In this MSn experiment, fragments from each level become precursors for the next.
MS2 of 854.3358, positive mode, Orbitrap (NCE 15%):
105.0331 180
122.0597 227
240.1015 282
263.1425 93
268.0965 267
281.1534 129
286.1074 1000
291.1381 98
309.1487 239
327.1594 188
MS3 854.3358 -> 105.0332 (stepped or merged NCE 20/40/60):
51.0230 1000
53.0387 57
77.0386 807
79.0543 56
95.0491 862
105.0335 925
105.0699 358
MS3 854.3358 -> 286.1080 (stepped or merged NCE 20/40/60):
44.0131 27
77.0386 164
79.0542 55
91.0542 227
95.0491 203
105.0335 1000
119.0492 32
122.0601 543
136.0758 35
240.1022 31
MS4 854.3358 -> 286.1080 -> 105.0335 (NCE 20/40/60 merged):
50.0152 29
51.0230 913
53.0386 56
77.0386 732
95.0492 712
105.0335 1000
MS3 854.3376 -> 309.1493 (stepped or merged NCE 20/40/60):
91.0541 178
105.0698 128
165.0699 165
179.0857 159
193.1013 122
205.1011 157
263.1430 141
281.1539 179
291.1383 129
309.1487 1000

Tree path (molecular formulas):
C47H52NO14+ -(C40H47NO13)-> C7H5O+
C47H52NO14+ -(C31H36O10)-> C16H16NO4+ -(C9H11NO3)-> C7H5O+
- What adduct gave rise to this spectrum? [M+H]+
- Which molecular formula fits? C47H51NO14
- Which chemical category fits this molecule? Diterpenoids
- Structure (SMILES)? CC(=O)OC1C(=O)C2(C)C(O)CC3OCC3(OC(C)=O)C2C(OC(=O)c2ccccc2)C2(O)CC(OC(=O)C(O)C(NC(=O)c3ccccc3)c3ccccc3)C(C)=C1C2(C)C
